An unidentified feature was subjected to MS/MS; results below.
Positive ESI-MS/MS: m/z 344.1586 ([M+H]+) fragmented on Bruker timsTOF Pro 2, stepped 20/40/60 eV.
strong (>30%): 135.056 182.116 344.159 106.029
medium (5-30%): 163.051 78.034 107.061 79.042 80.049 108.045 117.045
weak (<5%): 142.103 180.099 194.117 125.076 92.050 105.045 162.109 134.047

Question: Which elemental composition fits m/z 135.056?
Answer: C7H7N2O+
Question: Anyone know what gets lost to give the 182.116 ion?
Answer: C8H6N2O2
Question: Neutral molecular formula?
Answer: C16H20F3N3O2
Question: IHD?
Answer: 7
Question: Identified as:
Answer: N-{2-[3,3-dimethyl-4-(trifluoromethyl)piperidin-1-yl]-2-oxoethyl}pyridine-3-carboxamide
Question: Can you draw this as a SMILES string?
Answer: CC1(C)CN(C(=O)CNC(=O)c2cccnc2)CCC1C(F)(F)F
